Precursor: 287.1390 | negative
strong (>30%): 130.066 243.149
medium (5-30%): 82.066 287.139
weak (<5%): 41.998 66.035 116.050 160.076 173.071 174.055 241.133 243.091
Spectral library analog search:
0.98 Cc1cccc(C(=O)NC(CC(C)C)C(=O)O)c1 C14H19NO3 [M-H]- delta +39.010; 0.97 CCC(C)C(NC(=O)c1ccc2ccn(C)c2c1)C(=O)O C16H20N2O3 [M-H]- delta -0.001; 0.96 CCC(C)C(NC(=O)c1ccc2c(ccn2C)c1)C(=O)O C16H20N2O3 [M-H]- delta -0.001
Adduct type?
[M-H]-
Candidate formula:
C16H20N2O3
Which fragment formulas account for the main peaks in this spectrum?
243.149 C15H19N2O-, 130.066 C9H8N-, 82.066 C5H8N-
What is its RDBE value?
8
Which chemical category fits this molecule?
Organic acids and derivatives > Carboxylic acids and derivatives
Which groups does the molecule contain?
carboxylic acid, amide, benzene ring, indole
Structural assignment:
CC(C)CC(NC(=O)c1ccc2ccn(C)c2c1)C(=O)O
Which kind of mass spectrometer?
Orbitrap ID-X
Collision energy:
NCE 30
